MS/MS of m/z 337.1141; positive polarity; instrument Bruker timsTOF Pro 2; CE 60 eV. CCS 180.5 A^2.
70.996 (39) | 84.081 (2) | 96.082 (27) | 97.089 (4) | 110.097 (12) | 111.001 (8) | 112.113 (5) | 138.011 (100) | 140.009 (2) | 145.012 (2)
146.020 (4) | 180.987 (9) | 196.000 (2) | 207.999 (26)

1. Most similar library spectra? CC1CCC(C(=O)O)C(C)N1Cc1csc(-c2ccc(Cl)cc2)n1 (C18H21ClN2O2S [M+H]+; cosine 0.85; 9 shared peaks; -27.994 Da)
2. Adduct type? [M+H]+
3. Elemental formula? C17H21ClN2OS
4. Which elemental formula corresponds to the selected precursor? C17H22ClN2OS+
5. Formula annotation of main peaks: 207.999 C10H7ClNS+, 112.113 C7H14N+, 111.001 C4H3N2S+, 110.097 C7H12N+, 97.089 C6H11N+, 96.082 C6H10N+
6. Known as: 2-(1-{[2-(4-chlorophenyl)-1,3-thiazol-4-yl]methyl}pyrrolidin-2-yl)propan-2-ol
7. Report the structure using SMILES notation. C1CC(C(C)(C)O)N(Cc2csc(-c3ccc(Cl)cc3)n2)C1
